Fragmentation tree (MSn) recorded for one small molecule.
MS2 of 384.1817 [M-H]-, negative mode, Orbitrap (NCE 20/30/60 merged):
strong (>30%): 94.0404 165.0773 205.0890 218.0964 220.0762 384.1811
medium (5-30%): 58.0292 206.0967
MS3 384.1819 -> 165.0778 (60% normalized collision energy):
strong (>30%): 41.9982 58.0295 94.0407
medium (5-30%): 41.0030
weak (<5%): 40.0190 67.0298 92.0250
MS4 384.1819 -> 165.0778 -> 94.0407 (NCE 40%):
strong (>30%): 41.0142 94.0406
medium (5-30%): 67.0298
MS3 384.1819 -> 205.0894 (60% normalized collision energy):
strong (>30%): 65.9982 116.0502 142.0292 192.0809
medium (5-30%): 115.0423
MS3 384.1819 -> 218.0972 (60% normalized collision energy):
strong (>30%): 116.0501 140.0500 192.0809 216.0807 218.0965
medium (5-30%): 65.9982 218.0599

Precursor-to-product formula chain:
C23H22N5O- -(C16H13N)-> C7H9N4O- -(C3H5NO)-> C4H4N3-
C23H22N5O- -(C8H11N4O)-> C15H11N-
C23H22N5O- -(C7H10N4O)-> C16H12N-
Question: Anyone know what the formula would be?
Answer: C23H23N5O
Question: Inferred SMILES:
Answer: O=C(CCNc1ncccn1)NCC(c1ccccc1)c1c[nH]c2ccccc12
